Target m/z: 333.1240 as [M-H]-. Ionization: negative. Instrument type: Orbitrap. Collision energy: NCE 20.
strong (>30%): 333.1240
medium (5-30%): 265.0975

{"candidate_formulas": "C15H19ClN6O (+1.2 ppm), C20H18N2O3 (-1.4 ppm), C15H27ClN2S2 (+2.6 ppm), C14H23ClF4O2 (-3.0 ppm), C14H24Cl2N4O (-4.3 ppm); 30 CHNOPSFCl formulas within 5 ppm", "formula": "C20H18N2O3", "smiles": "CCc1ccc(C(=O)Nc2cccc(NC(=O)c3ccco3)c2)cc1", "name": "N-{3-[(4-ethylbenzoyl)amino]phenyl}-2-furamide"}
